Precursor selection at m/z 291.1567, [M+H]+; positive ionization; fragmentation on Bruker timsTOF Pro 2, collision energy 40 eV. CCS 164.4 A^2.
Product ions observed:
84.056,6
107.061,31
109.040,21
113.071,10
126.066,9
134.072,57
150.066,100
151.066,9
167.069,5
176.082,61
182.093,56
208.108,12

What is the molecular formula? C13H18N6O2
Which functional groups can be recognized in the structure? methoxy, pyrrolidine, pyrimidine
Proposed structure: COc1ccnc(N2CC(OC)CC2c2nc(C)n[nH]2)n1
Exam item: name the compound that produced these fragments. 4-methoxy-2-[(2S,4R)-4-methoxy-2-(3-methyl-1H-1,2,4-triazol-5-yl)pyrrolidin-1-yl]pyrimidine
